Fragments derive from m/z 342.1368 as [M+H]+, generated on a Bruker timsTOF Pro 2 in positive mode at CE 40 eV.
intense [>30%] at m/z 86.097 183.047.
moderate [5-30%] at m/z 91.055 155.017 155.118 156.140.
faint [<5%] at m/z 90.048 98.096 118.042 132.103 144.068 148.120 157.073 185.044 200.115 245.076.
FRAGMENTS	183.047 C9H11O2S+, 155.017 C7H7O2S+, 86.097 C5H12N+
FORMULA	C16H23NO5S
GROUPS	carboxylic acid, amide, benzene ring
SMILES	CCS(=O)(=O)c1cccc(CC(=O)NC(CC(C)C)C(=O)O)c1
